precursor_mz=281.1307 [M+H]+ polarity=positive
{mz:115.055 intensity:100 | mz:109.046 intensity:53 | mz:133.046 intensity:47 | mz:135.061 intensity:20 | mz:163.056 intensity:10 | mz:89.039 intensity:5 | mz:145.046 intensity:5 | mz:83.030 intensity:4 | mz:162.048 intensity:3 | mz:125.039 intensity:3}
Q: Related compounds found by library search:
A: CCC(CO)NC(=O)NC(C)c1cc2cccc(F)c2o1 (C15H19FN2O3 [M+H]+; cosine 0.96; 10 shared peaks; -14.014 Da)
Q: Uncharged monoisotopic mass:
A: 280.1223
Q: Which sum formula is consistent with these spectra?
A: C14H17FN2O3
Q: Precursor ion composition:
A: C14H18FN2O3+
Q: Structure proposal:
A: O=C(NCC(C)O)NC(C)c1cc2cccc(F)c2o1
Q: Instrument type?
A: Bruker timsTOF Pro 2
Q: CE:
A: 60 eV
